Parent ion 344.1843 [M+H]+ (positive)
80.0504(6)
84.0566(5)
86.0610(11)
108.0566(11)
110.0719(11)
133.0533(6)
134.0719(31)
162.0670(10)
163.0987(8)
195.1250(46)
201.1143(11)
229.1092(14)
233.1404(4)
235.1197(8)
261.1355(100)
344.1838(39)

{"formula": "C16H21N7O2", "groups": "methoxy, tertiary amine, pyrrolidine, pyrazole", "smiles": "COC1CC(c2nc(C)n[nH]2)N(Cc2cc(-c3cnn(C)c3)no2)C1", "instrument": "Bruker timsTOF Pro 2", "collision_energy": "stepped 20/40/60 eV"}
